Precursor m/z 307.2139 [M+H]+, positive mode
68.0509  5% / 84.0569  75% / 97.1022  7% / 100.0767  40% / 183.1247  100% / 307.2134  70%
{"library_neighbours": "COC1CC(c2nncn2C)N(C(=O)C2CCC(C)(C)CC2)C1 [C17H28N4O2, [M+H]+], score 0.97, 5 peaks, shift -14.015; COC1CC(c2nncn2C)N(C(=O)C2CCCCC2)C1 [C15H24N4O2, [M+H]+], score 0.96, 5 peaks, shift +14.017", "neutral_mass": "306.2056", "candidate_formulas": "C15H31ClN2O2 (-2.6 ppm), C16H26N4O2 (+3.4 ppm), C13H30N4O2S (-7.6 ppm), C11H24F2N8 (-8.4 ppm), C9H23FN10O (+8.5 ppm); 12 CHNOPSFCl formulas within 10 ppm", "formula": "C16H26N4O2", "fragments": "183.1247 C8H15N4O+, 100.0767 C5H10NO+, 84.0569 C3H6N3+", "rdbe": "6", "groups": "amide, methoxy, pyrrolidine", "smiles": "COC1CC(c2nncn2C)N(C(=O)C2CCCCCC2)C1", "instrument": "Bruker timsTOF Pro 2", "collision_energy": "stepped 20/40/60 eV", "ccs": "177.8"}
